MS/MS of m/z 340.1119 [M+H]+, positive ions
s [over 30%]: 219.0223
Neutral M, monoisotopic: 339.1041
Neutral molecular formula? C18H17N3O2S
Which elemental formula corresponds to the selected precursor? C18H18N3O2S+
Loss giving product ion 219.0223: C8H11N
SMILES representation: C(Sc1ccc(-c2ccco2)nn1)C(=O)Nc1cc(C)cc(C)c1
MS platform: Orbitrap ID-X
Collision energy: NCE 15
